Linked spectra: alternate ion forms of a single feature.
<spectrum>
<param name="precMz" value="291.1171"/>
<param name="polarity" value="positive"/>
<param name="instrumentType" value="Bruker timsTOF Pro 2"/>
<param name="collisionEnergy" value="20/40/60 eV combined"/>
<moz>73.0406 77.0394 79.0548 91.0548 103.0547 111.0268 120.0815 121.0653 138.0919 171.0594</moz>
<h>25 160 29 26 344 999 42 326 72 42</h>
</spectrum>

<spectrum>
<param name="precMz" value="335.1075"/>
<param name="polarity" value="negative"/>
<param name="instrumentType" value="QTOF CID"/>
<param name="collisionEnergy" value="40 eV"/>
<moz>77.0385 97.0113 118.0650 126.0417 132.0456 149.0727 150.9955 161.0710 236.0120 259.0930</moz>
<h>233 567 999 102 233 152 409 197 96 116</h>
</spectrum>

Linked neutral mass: 290.1098 from 291.1171 as [M+H]+; 290.1093 from 335.1075 as [M+HCOO]-
Q: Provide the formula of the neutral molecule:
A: C15H18N2O2S
Q: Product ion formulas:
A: from the [M+HCOO]- precursor, 150.9955 C6H3N2OS-; 132.0456 C8H6NO-; 118.0650 C8H8N-; 97.0113 C5H5S-; 77.0385 C6H5-
Q: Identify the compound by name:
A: 1-[(1S)-2-hydroxy-1-phenylethyl]-3-[(3-methylthiophen-2-yl)methyl]urea
Q: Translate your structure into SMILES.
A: Cc1ccsc1CNC(=O)NC(CO)c1ccccc1
